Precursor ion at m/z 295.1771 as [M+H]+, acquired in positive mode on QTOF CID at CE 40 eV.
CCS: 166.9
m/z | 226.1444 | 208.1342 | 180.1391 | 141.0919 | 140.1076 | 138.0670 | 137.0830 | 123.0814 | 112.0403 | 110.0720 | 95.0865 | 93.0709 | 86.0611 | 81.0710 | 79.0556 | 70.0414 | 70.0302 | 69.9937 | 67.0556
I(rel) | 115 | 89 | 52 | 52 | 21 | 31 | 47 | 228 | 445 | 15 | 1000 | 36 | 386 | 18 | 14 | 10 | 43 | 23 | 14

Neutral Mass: 294.1692
Precursor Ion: C14H23N4O3+
Fragments: 226.1444 C12H20NO3+, 123.0814 C8H11O+, 112.0403 C5H6NO2+, 95.0865 C7H11+, 86.0611 C4H8NO+
Formula: C14H22N4O3
Rdbe: 6
Groups: carboxylic acid; amide
Smiles: C(=O)(O)C1CCCCCC1NC(=O)CCCn1cncn1
